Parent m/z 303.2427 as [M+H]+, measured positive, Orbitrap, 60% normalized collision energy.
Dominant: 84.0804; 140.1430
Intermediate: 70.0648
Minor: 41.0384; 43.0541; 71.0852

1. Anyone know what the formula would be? C19H30N2O
2. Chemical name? 1-isopentyl-N-mesityl-2-pyrrolidinecarboxamide
3. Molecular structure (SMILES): Cc1cc(C)c(NC(=O)C2CCCN2CCC(C)C)c(C)c1
